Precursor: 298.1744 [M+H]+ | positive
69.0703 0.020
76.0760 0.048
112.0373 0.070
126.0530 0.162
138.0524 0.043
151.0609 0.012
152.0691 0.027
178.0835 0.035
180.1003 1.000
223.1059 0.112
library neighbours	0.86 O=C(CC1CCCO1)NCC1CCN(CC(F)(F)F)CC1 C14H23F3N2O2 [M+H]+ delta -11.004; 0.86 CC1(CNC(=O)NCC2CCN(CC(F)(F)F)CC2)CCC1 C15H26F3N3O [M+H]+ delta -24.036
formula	C12H22F3N3O2
precursor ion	C12H23F3N3O2+
fragments	223.1059 C9H14F3N2O+, 180.1003 C8H13F3N+, 126.0530 C4H7F3N+
rdbe	2
smiles	CC(CO)NC(=O)NCC1CCN(CC(F)(F)F)CC1
name	3-[(2S)-1-hydroxypropan-2-yl]-1-{[1-(2,2,2-trifluoroethyl)piperidin-4-yl]methyl}urea
instrument	Bruker timsTOF Pro 2
collision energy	40 eV
ccs	161.8
